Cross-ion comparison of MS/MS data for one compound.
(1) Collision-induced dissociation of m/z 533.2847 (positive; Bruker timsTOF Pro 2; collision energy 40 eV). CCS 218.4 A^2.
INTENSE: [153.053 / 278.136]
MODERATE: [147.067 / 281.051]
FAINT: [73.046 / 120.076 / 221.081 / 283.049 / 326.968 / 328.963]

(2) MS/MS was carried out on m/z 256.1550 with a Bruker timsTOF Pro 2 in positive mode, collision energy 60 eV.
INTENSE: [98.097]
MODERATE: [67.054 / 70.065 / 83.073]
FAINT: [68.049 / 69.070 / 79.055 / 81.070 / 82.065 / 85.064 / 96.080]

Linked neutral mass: 255.1477 from 533.2847 as [2M+Na]+, 255.1477 from 256.1550 as [M+H]+
Question: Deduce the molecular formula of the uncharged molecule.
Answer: C13H21NO4
Question: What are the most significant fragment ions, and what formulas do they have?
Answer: from the [M+H]+ precursor, 98.097 C6H12N+, 83.073 C5H9N+, 82.065 C5H8N+, 70.065 C4H8N+, 67.054 C5H7+
Question: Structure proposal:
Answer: CC1CCCN(C(=O)C2CCCOC2)C1C(=O)O
